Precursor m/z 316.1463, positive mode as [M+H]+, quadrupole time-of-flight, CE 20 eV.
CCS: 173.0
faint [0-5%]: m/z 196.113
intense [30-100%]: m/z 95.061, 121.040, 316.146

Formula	C17H18FN3O2
Smiles	O=C(NCC1CCOC1c1ccc(F)cc1)Nc1ccncc1
